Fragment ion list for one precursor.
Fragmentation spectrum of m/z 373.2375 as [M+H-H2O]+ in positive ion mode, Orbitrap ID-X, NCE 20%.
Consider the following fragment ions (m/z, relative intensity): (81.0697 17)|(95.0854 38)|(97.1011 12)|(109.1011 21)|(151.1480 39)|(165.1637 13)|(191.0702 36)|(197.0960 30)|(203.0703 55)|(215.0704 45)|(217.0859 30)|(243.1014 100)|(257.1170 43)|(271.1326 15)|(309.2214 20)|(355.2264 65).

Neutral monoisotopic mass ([M+H-H2O]+): 373.2375 + 17.0033 = 390.2408 Da
For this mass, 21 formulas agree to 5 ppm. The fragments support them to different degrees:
C23H34O5 +0.4 ppm, 100%
C21H36F2O2S +1.0 ppm, 91%
C13H32F2N6O5 +1.4 ppm, 49%
C18H35ClN4O3 +2.6 ppm, 78%
C17H35N4O4P +3.1 ppm, 36%
C23H34O5 explains m/z 309.2214 as C22H29O+, a fragment for which C21H36F2O2S has no subformula.
Result: C23H34O5 explains the most MS/MS signal at +0.4 ppm, RDBE 7.
Explaining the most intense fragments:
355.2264 C23H31O3+, loss of water (H2O)
257.1170 C16H17O3+, loss of C7H16O
243.1014 C15H15O3+, loss of C8H18O
215.0704 C13H11O3+, loss of C10H22O
203.0703 C12H11O3+, loss of C11H22O
151.1480 C11H19+, loss of C12H14O4
95.0854 C7H11+, loss of C16H22O4
Class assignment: Benzene and substituted derivatives / Phenoxyacetic acid derivatives
Identified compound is Treprostinil; C23H34O5; CCCCCC(O)CCC1C(O)CC2Cc3c(cccc3OCC(=O)O)CC21
